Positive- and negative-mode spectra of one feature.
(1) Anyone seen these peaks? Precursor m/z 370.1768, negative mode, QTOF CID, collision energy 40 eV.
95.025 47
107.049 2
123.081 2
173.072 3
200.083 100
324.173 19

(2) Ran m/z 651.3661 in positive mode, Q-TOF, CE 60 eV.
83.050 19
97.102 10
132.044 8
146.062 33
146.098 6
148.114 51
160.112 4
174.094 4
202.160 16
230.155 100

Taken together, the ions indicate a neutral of 325.1786 from 370.1768 as [M+HCOO]-; 325.1794 from 651.3661 as [2M+H]+.
1. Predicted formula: C19H23N3O2
2. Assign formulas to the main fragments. from the [2M+H]+ precursor, 202.160 C14H20N+; 148.114 C10H14N+; 146.062 C9H8NO+; 97.102 C7H13+; 83.050 C5H7O+
3. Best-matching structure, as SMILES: CC1(C)C(C(=O)Nc2cccc(Cn3cccnc3=O)c2)C1(C)C
